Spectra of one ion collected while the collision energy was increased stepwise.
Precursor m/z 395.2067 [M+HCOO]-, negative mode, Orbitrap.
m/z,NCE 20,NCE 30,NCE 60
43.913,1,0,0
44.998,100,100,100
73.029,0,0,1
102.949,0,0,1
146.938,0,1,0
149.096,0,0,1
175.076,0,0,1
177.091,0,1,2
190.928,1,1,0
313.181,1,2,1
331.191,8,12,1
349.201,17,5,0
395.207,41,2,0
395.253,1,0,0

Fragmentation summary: 349.201 C20H29O5-; 331.191 C20H27O4-
Which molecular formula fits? C20H30O5
What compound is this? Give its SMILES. C=C1C(=O)C23C(O)CC4C(C)(C)CCC(O)C4(CO)C2CCC1C3O
Library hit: kamebakaurin
